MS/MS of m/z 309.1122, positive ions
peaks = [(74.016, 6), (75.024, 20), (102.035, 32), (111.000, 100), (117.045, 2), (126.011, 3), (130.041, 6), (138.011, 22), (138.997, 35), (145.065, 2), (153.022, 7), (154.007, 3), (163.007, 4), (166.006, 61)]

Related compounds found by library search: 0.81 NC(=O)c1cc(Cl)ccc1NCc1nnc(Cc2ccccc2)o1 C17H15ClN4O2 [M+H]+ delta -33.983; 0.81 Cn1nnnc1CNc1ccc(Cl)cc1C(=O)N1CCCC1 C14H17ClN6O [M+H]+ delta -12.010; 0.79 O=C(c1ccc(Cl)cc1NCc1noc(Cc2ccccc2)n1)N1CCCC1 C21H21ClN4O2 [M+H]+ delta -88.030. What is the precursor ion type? [M+H]+. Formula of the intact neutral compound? C14H17ClN4O2. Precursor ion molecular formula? C14H18ClN4O2+. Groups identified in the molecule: amide; aniline nitrogen; benzene ring; aryl chloride. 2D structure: CNC(=O)c1ccc(Cl)cc1NCc1noc(C(C)C)n1. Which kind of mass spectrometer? Bruker timsTOF Pro 2. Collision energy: 60 eV. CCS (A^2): 170.2.
